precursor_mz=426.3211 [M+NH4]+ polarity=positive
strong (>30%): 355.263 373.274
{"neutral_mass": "408.2876", "formula": "C24H40O5", "class": "Lipids and lipid-like molecules > Steroids and steroid derivatives > Bile acids, alcohols and derivatives", "np_class": "Terpenoids / Steroids / Cholane steroids", "smiles": "CC(CCC(=O)O)C1CCC2C3C(O)CC4CC(O)CCC4(C)C3CC(O)C12C", "reported_from": "Homo sapiens, Caenorhabditis elegans", "instrument": "Orbitrap ID-X", "collision_energy": "20% (normalized)"}
